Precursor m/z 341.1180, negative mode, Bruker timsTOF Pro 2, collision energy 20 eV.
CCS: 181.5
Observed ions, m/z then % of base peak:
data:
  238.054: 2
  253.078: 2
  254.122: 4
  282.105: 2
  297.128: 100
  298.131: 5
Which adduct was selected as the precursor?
[M-H]-
Formula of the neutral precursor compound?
C15H22N2O5S
Fragment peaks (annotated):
297.128 C14H21N2O3S-
Which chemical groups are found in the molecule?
carboxylic acid, amide, sulfonamide, benzene ring
Substance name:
2-({1-[4-(dimethylsulfamoyl)phenyl]ethyl}carbamoyl)-2,2-dimethylacetic acid
Give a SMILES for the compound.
CC(NC(=O)C(C)(C)C(=O)O)c1ccc(S(=O)(=O)N(C)C)cc1
